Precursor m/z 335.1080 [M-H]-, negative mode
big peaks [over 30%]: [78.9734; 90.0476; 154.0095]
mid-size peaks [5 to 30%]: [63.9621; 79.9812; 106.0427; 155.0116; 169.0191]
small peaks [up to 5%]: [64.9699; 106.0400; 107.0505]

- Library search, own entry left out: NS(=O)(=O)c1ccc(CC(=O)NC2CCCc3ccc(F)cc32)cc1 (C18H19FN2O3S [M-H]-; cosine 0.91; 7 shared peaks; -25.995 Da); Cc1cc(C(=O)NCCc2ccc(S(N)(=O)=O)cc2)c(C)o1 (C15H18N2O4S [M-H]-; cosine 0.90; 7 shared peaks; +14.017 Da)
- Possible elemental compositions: C16H20N2O4S (+2.7 ppm), C10H22F2N2O6S (-4.1 ppm), C13H24ClF3O2S (+4.5 ppm), C15H19F3O5 (-9.5 ppm); 79 CHNOPSFCl formulas within 10 ppm
- Which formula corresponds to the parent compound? C16H20N2O4S
- Functional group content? amide; sulfonamide; benzene ring; furan
- Structure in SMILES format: Cc1oc(C)c(C(=O)NCCc2ccc(S(N)(=O)=O)cc2)c1C
- MS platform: Bruker timsTOF Pro 2
- Collision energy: 60 eV
- Collision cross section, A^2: 184.3
